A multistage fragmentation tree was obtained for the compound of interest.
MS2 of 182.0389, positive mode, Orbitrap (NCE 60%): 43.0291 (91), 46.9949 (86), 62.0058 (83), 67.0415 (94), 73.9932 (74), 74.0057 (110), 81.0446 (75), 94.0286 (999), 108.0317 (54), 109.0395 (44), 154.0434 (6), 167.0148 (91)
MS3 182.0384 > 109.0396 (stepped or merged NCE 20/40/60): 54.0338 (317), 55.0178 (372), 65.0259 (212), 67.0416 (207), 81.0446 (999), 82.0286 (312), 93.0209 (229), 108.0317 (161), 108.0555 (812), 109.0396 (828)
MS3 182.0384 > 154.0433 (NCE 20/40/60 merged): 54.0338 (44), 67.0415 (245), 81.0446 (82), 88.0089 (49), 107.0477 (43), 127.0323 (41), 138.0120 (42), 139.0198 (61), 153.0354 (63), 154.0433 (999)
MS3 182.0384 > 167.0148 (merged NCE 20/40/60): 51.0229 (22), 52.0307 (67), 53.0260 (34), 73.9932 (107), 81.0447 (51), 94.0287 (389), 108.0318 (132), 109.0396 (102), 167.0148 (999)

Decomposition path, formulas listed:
C7H8N3OS+ -(CO)-> C6H8N3S+
C7H8N3OS+ -(CH3)-> C6H5N3OS+
adduct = [M+H]+
formula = C7H7N3OS
smiles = CSc1n[nH]c(-c2ccco2)n1
